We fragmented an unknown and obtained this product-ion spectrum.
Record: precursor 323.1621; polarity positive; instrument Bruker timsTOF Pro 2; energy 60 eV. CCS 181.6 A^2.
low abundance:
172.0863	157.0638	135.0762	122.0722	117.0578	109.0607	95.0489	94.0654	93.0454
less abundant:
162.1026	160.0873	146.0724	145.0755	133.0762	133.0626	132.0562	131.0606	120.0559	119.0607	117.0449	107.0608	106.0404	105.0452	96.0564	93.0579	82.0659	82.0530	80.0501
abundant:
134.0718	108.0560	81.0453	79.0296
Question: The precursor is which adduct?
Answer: [M+H]+
Question: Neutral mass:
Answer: 322.1542
Question: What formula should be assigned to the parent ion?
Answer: C17H19N6O+
Question: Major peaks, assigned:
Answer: 134.0718 C7H8N3+, 108.0560 C5H6N3+, 79.0296 C4H3N2+
Question: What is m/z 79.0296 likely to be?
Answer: C4H3N2+
Question: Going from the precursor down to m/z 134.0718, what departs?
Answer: C10H11N3O
Question: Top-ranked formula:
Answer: C17H18N6O
Question: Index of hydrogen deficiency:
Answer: 12
Question: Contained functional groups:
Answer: amide, aniline nitrogen, benzene ring, piperidine, pyrazole
Question: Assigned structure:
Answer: O=C(Nc1ccc2[nH]ncc2c1)C1CCN(c2cnccn2)CC1
Question: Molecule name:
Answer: N-(1H-indazol-5-yl)-1-(pyrazin-2-yl)piperidine-4-carboxamide
